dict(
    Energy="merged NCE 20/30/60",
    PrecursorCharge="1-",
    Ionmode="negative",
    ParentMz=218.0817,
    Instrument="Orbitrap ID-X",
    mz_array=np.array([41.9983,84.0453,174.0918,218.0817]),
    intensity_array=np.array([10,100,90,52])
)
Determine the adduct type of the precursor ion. [M-H]-
Deduce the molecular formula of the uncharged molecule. C12H13NO3
Diagnostic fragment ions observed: 41.9983 = cyanate
Predicted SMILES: O=C(O)c1cccc(CN2CCCC2=O)c1
